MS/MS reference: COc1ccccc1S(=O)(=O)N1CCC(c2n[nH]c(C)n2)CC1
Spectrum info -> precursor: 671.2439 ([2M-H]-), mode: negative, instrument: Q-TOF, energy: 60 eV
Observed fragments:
medium [5 to 30%]: 93.034 [C6H5O-], 155.987. large [over 30%]: 335.118 [C15H19N4O3S-], 108.022.
CCS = 239.4
